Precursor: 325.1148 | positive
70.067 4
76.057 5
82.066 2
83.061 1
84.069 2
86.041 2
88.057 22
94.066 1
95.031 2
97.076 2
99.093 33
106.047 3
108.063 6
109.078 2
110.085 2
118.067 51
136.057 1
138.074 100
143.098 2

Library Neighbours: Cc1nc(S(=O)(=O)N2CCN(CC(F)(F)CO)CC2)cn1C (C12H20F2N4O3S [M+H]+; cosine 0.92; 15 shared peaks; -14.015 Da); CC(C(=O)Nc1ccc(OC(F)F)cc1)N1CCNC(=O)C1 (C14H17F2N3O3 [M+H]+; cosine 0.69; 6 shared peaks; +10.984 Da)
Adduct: [M+H]+
Candidate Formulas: C11H18F2N4O3S (+2.3 ppm), C13H24O5S2 (+3.1 ppm), C10H20ClF3N2O4 (+3.6 ppm), C10H21Cl2F3N4 (-6.2 ppm); 62 CHNOPSFCl formulas within 10 ppm
Formula: C11H18F2N4O3S
Name: 2,2-difluoro-3-{4-[(1-methyl-1H-pyrazol-5-yl)sulfonyl]piperazin-1-yl}propan-1-ol
Smiles: Cn1nccc1S(=O)(=O)N1CCN(CC(F)(F)CO)CC1
Instrument: Bruker timsTOF Pro 2
Collision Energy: 60 eV
Ccs: 168.1
